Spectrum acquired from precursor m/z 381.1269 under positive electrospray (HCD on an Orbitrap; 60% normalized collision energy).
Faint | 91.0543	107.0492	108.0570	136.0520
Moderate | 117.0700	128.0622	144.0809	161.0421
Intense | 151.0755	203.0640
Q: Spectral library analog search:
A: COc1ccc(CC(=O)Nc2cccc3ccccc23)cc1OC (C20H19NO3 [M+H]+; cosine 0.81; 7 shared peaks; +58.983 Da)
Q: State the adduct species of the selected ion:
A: [M+H]+
Q: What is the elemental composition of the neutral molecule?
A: C21H20N2O3S
Q: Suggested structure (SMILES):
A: COc1ccc(CC(=O)Nc2nc3c(s2)CCc2ccccc2-3)cc1OC
